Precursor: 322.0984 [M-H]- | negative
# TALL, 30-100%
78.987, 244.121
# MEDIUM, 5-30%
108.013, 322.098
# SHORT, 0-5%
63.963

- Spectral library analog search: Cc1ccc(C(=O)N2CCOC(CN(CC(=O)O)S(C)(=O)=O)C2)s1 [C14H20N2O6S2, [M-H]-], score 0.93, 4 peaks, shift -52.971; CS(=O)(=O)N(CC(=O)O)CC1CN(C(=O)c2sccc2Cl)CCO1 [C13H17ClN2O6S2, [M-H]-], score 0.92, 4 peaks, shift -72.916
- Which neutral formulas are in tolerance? C13H17N5O3S (+1.4 ppm), C10H16ClF2N7O (-5.0 ppm), C8H17F4N5O2S (+5.5 ppm); 55 CHNOPSFCl formulas within 10 ppm
- Elemental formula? C13H17N5O3S
- Peak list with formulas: 244.121 C12H14N5O-; 108.013 C2H6NO2S-; 78.987 CH3O2S-
- Connectivity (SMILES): N(C)(CC(=O)NCc1ccnc(-n2cccn2)c1)S(C)(=O)=O
- MS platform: Bruker timsTOF Pro 2
- CE: 20 eV
- CCS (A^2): 177.3
